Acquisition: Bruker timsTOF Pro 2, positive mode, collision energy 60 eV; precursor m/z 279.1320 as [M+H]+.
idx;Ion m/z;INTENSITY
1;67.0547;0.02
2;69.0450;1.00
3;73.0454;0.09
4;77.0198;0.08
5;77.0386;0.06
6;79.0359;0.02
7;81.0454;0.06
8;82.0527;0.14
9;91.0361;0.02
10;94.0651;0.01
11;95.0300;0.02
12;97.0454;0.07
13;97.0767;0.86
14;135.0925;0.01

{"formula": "C12H17F3N2O2", "smiles": "CCc1cnn(C(C)(CCCC(F)(F)F)C(=O)O)c1"}
